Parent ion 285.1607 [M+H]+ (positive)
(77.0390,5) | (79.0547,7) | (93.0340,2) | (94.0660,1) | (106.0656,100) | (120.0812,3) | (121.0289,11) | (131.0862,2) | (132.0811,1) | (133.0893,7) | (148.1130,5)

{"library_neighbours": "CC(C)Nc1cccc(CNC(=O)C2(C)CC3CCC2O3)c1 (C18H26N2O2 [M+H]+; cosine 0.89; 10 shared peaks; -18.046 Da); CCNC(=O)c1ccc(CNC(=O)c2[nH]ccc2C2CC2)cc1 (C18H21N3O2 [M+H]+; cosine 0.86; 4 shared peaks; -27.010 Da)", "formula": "C17H20N2O2", "fragments": "148.1130 C10H14N+; 133.0893 C9H11N+; 121.0289 C7H5O2+; 106.0656 C7H8N+; 79.0547 C6H7+", "diagnostic_ions": "77.0390 = phenyl", "smiles": "CC(C)Nc1cccc(CNC(=O)c2cccc(O)c2)c1", "name": "3-hydroxy-N-({3-[(propan-2-yl)amino]phenyl}methyl)benzamide", "instrument": "Bruker timsTOF Pro 2", "collision_energy": "40 eV", "ccs": "176.6"}
